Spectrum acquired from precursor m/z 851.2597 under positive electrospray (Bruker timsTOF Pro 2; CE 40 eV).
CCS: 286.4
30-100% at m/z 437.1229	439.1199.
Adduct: [2M+Na]+
Elemental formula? C22H23ClN2O4
Precursor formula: C44H46Cl2N4NaO8+
